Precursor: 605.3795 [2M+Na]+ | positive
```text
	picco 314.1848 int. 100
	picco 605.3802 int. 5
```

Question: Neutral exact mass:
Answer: 291.1947
Question: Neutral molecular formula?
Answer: C16H25N3O2
Question: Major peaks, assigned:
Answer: 314.1848 C16H25N3NaO2+
Question: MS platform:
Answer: Bruker timsTOF Pro 2
Question: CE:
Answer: 20/40/60 eV combined
Question: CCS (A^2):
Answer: 252.4
